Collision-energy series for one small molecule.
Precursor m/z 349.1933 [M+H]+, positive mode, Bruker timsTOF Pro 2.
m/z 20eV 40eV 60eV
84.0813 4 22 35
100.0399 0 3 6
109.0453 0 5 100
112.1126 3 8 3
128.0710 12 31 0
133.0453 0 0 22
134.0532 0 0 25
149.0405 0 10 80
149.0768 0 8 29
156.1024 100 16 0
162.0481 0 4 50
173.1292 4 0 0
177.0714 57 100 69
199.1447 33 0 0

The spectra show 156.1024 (C8H14NO2+) as the strongest signal at low energy, with 109.0453 (C7H6F+) taking its place at high energy.
Question: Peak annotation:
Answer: 199.1447 C10H19N2O2+, 177.0714 C11H10FO+, 162.0481 C10H7FO+, 156.1024 C8H14NO2+, 149.0768 C10H10F+, 149.0405 C9H6FO+, 134.0532 C9H7F+, 133.0453 C9H6F+
Question: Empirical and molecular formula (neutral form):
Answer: C19H25FN2O3
Question: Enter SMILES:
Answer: C1(OCC)CCN(C(=O)NC(C)c2oc3ccc(F)cc3c2C)CC1
